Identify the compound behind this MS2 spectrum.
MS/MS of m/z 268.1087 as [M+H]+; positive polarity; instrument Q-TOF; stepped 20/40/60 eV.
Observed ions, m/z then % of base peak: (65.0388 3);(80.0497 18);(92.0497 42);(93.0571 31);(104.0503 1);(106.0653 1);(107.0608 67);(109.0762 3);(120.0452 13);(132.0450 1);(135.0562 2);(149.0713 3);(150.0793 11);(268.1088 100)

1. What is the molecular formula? C15H13N3O2
2. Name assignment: 2-(2-cyanophenoxy)-N-[(pyridin-3-yl)methyl]acetamide
3. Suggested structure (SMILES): N#Cc1ccccc1OCC(=O)NCc1cccnc1
